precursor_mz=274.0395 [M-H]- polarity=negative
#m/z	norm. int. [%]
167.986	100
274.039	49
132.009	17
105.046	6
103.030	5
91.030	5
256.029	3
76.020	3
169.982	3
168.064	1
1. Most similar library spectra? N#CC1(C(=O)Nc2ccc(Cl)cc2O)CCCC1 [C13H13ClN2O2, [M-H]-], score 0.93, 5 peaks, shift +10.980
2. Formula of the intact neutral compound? C13H10ClN3O2
3. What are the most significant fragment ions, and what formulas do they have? 167.986 C7H3ClNO2-; 132.009 C7H2NO2-; 105.046 C6H5N2-; 103.030 C6H3N2-; 91.030 C5H3N2-
4. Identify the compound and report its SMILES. Cn1cc(C#N)cc1C(=O)Nc1ccc(Cl)cc1O
5. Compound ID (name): N-(4-chloro-2-hydroxyphenyl)-4-cyano-1-methyl-1H-pyrrole-2-carboxamide
6. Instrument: Bruker timsTOF Pro 2
7. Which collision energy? stepped 20/40/60 eV
8. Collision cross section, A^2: 158.8
